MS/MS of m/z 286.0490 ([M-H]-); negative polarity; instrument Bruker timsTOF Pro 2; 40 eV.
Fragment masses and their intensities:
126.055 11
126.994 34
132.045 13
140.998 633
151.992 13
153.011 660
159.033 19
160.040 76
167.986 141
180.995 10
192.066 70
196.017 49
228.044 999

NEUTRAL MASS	287.0561
PRECURSOR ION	C12H13ClNO5-
FRAGMENTS	228.044 C10H11ClNO3-, 167.986 C7H3ClNO2-, 153.011 C8H6ClO-
FORMULA	C12H14ClNO5
RDBE	6
NAME	2-[2-chloro-4-(2-methoxypropanamido)phenoxy]acetic acid
SMILES	COC(C)C(=O)Nc1ccc(OCC(=O)O)c(Cl)c1
